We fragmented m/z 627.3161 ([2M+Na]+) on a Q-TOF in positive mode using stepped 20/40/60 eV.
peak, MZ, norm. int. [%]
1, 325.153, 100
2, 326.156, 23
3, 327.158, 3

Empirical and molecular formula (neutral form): C17H22N2O3. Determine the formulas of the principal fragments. 325.153 C17H22N2NaO3+.
